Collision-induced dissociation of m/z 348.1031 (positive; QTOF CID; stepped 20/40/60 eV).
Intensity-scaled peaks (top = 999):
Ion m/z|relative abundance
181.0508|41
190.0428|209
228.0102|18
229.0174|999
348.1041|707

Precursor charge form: [M+Na]+
Candidate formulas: C13H18F3NO5 (+0.5 ppm), C19H19NO2S (+0.7 ppm), C12H19F3N3O2P (-8.7 ppm); 50 CHNOPSFCl formulas within 10 ppm
Empirical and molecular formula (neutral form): C19H19NO2S
What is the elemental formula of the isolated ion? C19H19NNaO2S+
SMILES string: Cc1cc(C)cc(CS(=O)Cc2coc(-c3ccccc3)n2)c1
